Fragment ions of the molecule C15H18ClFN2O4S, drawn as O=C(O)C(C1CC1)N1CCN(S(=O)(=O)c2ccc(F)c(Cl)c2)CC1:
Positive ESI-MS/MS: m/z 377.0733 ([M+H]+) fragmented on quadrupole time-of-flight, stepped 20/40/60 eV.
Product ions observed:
strong (>30%): 279.0376 [C10H13ClFN2O2S+] 331.0689 [C14H17ClFN2O2S+] 377.0738 [C15H19ClFN2O4S+]
medium (5-30%): 85.0762 [C4H9N2+] 137.1079 [C8H13N2+] 139.1234 [C8H15N2+] 291.0377 [C11H13ClFN2O2S+]
weak (<5%): 86.0837 [C4H10N2+] 96.0811 [C6H10N+] 97.0775 [C5H9N2+] 99.0443 [C5H7O2+]
CCS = 185.1
